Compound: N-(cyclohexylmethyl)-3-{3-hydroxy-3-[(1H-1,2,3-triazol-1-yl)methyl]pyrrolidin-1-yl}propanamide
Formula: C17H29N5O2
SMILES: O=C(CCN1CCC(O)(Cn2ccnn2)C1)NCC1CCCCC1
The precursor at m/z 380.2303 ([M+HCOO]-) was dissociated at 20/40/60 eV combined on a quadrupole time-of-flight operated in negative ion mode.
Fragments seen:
s above 30% of base peak: [251.1754,334.2249,380.2308]
m 5-30%: [68.0253,335.2238]
Ion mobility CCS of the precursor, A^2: 190.6
